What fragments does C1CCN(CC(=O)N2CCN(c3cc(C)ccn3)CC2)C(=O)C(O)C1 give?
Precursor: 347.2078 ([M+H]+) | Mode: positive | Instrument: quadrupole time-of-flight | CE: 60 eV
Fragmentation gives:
{"peakList": [[114.092, 1.00, "C6H12NO+"], [85.066, 0.42, "C5H9O+"], [135.092, 0.40, "C8H11N2+"], [70.066, 0.25, "C4H8N+"], [96.082, 0.12, "C6H10N+"], [142.087, 0.08, "C7H12NO2+"], [67.055, 0.08, "C5H7+"], [92.050, 0.06, "C6H6N+"]]}
